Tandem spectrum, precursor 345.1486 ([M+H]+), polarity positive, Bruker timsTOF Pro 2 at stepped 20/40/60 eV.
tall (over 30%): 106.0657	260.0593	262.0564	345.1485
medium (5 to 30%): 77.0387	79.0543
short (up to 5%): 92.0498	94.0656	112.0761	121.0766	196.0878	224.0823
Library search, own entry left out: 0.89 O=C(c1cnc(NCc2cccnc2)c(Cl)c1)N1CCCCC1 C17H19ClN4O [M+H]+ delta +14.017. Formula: C18H21ClN4O. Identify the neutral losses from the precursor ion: C5H11N (piperidine) to 260.0593. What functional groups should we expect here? amide; pyridine; piperidine; aryl chloride. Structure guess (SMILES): Cc1cncc(CNc2ncc(C(=O)N3CCCCC3)cc2Cl)c1.
